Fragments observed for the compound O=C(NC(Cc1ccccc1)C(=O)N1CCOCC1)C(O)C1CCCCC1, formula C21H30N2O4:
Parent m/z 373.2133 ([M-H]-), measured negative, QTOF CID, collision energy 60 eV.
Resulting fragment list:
Tall [>30%]: m/z 103.0553 / 116.0508 / 147.0454 / 164.0716
Medium [5-30%]: m/z 72.0090 / 91.0550 / 111.0816 / 118.0667
CCS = 193.7
